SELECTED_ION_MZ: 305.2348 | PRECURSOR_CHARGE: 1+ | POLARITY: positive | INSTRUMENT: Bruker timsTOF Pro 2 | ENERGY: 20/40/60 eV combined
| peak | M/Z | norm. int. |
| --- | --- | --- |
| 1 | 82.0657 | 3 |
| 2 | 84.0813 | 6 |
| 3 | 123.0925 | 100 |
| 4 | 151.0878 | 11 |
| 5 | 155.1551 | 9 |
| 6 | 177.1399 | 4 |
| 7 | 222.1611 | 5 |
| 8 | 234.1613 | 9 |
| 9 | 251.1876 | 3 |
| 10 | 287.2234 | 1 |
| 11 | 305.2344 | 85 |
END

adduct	[M+H]+
formula	C17H28N4O
groups	amide; secondary amine; piperidine; pyrazole
smiles	Cc1n[nH]c(C)c1C(C)C(=O)N1CCC(NC2CCC2)CC1
name	1-[4-(cyclobutylamino)piperidin-1-yl]-2-(3,5-dimethyl-1H-pyrazol-4-yl)propan-1-one
